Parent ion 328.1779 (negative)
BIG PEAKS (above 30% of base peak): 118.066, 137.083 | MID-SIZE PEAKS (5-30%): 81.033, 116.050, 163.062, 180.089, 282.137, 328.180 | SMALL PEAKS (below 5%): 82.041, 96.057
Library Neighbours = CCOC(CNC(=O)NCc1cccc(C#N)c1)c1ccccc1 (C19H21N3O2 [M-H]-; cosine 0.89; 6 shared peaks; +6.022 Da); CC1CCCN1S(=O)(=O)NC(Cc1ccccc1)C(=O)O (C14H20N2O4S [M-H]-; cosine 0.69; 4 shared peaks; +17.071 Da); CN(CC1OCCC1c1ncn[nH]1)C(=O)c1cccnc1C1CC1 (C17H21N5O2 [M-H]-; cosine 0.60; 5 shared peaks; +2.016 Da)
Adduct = [M-H]-
Neutral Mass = 329.1852
Formula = C17H23N5O2
Smiles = C1CC(NC(=O)NCC(OCC)c2ccccc2)Cn2ncnc21
Name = 1-(2-ethoxy-2-phenylethyl)-3-{5H,6H,7H,8H-[1,2,4]triazolo[1,5-a]pyridin-6-yl}urea
Instrument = Bruker timsTOF Pro 2
Collision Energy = stepped 20/40/60 eV
Ccs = 182.7
